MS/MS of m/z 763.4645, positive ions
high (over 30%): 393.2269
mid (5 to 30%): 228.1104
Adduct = [2M+Na]+
Neutral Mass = 370.2369
Formula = C21H30N4O2
Smiles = C1C2CCC1C(CCNC(=O)N1CCC(C(=O)Nc3ccccn3)CC1)C2
Name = N1-(2-{bicyclo[2.2.1]heptan-2-yl}ethyl)-N4-(pyridin-2-yl)piperidine-1,4-dicarboxamide
Instrument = Bruker timsTOF Pro 2
Collision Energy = 60 eV
Ccs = 272.6
